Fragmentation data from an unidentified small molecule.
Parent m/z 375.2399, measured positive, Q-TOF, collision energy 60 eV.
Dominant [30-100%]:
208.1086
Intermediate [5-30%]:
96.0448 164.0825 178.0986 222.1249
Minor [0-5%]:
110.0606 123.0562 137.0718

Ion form [M+H]+; neutral M computed as 375.2399 - 1.0073 = 374.2326.
33 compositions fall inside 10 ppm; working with C20H30N4O3 (+2.2 ppm; RDBE 8).
Taking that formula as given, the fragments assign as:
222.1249 C11H16N3O2+, loss of C9H15NO
208.1086 C10H14N3O2+, loss of C10H17NO
178.0986 C9H12N3O+, loss of C11H19NO2
164.0825 C8H10N3O+, loss of C12H21NO2
110.0606 C6H8NO+, loss of C14H23N3O2
96.0448 C5H6NO+, loss of C15H25N3O2
ID: Cc1nc(N2CCOCC2)[nH]c(=O)c1CCC(=O)N(C1CC1)C(C)C1CC1  FORMULA: C20H30N4O3
